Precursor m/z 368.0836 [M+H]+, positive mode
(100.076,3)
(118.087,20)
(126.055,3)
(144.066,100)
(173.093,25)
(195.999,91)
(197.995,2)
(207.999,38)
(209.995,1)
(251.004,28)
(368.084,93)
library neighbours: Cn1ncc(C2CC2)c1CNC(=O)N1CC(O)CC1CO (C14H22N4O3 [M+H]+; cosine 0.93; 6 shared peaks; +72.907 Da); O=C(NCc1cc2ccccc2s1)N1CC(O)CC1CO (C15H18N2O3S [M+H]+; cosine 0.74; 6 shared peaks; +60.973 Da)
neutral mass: 367.0757
formula: C16H18ClN3O3S
smiles: O=C(NCc1cnc(-c2ccc(Cl)cc2)s1)N1CC(O)CC1CO
instrument: Bruker timsTOF Pro 2
collision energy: 20 eV
ccs: 190.9
